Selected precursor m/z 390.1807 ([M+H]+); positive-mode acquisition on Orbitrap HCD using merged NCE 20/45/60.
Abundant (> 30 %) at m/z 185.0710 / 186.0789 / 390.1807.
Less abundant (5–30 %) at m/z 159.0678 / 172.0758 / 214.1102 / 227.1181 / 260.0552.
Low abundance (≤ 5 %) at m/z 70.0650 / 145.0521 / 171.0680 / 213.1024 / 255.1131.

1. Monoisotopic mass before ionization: 389.1739
2. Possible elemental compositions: C15H33ClFN3OS2 (-0.9 ppm), C23H23N3O3 (-1.3 ppm), C18H26F3N3OS (-3.7 ppm); 46 CHNOPSFCl formulas within 5 ppm
3. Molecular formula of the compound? C23H23N3O3
4. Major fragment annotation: 227.1181 C14H15N2O+; 214.1102 C13H14N2O+; 186.0789 C11H10N2O+; 185.0710 C11H9N2O+; 159.0678 C10H9NO+; 70.0650 C4H8N+
5. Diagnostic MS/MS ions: 70.0650 = pyrrolinium (proline/pyrrolidine immonium)
6. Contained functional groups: amide; ketone; benzene ring; pyridine; pyrrolidine
7. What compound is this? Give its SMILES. CC(=O)c1ccc(NC(=O)COc2cccc3ccc(N4CCCC4)nc23)cc1
